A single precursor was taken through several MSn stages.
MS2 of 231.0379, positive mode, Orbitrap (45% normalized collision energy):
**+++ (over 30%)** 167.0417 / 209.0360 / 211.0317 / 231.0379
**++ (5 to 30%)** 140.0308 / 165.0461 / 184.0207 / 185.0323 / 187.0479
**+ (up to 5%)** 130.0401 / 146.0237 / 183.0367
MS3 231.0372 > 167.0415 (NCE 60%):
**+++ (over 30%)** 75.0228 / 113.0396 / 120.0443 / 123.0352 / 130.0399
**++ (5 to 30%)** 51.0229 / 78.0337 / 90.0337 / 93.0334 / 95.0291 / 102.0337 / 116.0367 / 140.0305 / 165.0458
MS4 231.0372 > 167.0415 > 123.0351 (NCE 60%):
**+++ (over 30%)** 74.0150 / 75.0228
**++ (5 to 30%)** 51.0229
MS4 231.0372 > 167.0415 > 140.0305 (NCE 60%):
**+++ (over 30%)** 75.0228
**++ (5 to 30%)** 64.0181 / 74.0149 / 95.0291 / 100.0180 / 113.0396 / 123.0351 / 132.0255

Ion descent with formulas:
C9H6F3N2O2+ -(CHFO2)-> C8H5F2N2+ -(C2HF)-> C6H4FN2+
C9H6F3N2O2+ -(CHFO2)-> C8H5F2N2+ -(CHN)-> C7H4F2N+
1. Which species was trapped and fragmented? [M+H]+
2. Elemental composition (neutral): C9H5F3N2O2
3. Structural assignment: O=C(O)c1ccc2nc(C(F)(F)F)[nH]c2c1
